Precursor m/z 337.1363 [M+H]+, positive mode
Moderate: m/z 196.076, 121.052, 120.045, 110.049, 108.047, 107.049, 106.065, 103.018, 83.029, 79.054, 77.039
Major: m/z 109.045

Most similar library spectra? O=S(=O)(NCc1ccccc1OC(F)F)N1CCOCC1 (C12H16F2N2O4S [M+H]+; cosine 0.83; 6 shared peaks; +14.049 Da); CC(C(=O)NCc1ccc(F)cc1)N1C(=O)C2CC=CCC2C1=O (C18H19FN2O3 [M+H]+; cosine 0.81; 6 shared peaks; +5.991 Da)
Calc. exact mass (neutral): 336.1285
Possible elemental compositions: C17H18F2N2O3 (+1.4 ppm), C20H20N2OS (-1.8 ppm), C15H20F4N2S (+2.1 ppm), C16H23ClF2O3 (-4.0 ppm), C15H17F5N2O (+8.7 ppm); 63 CHNOPSFCl formulas within 10 ppm
Which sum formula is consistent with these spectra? C17H18F2N2O3
Contained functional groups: amide; methoxy; aniline nitrogen; benzene ring
Propose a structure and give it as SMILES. CNC(=O)c1ccc(OC)c(NCc2ccccc2OC(F)F)c1
Instrument: Bruker timsTOF Pro 2
Energy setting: 60 eV
CCS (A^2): 171.7
